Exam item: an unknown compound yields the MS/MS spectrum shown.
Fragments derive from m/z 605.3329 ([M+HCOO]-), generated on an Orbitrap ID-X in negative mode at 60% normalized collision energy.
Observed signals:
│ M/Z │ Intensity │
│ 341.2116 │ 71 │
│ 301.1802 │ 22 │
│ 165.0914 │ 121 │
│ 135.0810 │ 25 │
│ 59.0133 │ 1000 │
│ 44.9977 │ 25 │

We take [M+HCOO]-, so the intact neutral weighs 605.3329 - 44.9982 = 560.3347 Da.
Tolerance 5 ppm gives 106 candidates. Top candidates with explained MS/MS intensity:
C26H41FN10O3 0.0 ppm, 100%
C26H46F6N4S -0.1 ppm, 100%
C34H45FN4S -0.4 ppm, 100%
C32H48O8 -0.4 ppm, 100%
Fragment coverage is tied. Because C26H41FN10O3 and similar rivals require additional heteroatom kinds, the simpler C32H48O8 is chosen (-0.4 ppm; RDBE 9).
Sub-formulas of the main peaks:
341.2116 C22H29O3-, loss of C11H20O7
165.0914 C10H13O2-, loss of C23H36O8
59.0133 C2H3O2-, loss of C31H46O8; acetate or sugar cross-ring ion
Biosynthesis-based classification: Terpenoids > Triterpenoids
What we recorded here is Dihydrocucurbitacin b, with formula C32H48O8 and SMILES CC(=O)OC(C)(C)CCC(=O)C(C)(O)C1C(O)CC2(C)C3CC=C4C(CC(O)C(=O)C4(C)C)C3(C)C(=O)CC12C.
